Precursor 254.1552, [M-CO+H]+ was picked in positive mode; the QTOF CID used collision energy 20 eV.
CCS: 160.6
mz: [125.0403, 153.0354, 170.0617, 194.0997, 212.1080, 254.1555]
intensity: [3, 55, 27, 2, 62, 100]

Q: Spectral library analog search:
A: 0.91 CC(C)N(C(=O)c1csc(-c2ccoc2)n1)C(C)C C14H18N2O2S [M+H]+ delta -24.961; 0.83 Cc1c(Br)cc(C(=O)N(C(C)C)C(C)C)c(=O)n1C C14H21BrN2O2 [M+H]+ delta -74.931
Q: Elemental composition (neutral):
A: C15H20FNO3
Q: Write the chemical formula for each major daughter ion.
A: 212.1080 C11H15FNO2+; 170.0617 C8H9FNO2+; 153.0354 C8H6FO2+
Q: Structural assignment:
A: COCC1CCCN(Cc2ccc(C(=O)O)c(F)c2)C1
